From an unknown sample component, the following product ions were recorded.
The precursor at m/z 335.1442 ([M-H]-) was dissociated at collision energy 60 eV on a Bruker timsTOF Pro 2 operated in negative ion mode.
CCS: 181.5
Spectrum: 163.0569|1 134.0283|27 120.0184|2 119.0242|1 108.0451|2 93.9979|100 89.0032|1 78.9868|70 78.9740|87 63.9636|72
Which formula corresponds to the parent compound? C17H24N2O3S
In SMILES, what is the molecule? CS(=O)(=O)NC1CCN(C(=O)C2(CCc3ccccc3)CC2)C1
